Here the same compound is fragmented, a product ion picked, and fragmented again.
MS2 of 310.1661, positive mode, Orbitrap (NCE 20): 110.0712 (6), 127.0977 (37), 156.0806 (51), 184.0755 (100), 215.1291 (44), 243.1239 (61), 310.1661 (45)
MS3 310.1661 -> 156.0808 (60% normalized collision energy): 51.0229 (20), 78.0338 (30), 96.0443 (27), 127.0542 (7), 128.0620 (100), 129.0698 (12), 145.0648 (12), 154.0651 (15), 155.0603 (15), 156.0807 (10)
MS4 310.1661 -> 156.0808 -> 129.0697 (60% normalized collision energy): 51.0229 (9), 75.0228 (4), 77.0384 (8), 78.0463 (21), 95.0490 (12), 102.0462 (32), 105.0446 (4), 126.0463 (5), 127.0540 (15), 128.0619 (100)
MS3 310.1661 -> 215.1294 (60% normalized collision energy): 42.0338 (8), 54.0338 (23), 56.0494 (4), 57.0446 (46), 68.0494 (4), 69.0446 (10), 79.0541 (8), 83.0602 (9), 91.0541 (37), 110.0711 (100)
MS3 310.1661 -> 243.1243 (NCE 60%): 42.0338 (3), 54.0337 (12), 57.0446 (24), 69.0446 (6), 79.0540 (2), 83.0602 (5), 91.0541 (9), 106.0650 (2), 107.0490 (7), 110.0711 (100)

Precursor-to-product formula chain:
C17H20N5O+ -(C6H10N4O)-> C11H10N+ -(CHN)-> C10H9+
C17H20N5O+ -(C5H5NO)-> C12H15N4+
C17H20N5O+ -(C4H5N)-> C13H15N4O+
{"adduct": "[M+H]+", "formula": "C17H19N5O", "smiles": "C(C(=O)NCCc1ncn(C)n1)(c1ccccc1)n1cccc1", "name": "N-[2-(1-methyl-1H-1,2,4-triazol-3-yl)ethyl]-2-phenyl-2-(1H-pyrrol-1-yl)acetamide"}
